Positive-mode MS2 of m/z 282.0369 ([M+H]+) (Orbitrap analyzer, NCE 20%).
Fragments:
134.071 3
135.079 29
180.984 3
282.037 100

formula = C11H11N3O2S2
fragments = 135.079 C7H9N3+, 134.071 C7H8N3+
rdbe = 8
smiles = O=S(=O)(Nc1cnc(C2CC2)nc1)c1ccsc1
